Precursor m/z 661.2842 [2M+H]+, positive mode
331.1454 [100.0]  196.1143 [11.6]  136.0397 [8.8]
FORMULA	C18H19FN2O3
GROUPS	amide, benzene ring, pyridine, piperidine, aryl fluoride
SMILES	Cc1cc(=O)[nH]cc1C(=O)N1CCC(Oc2ccccc2F)CC1
INSTRUMENT	Bruker timsTOF Pro 2
COLLISION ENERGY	40 eV
CCS	270.7
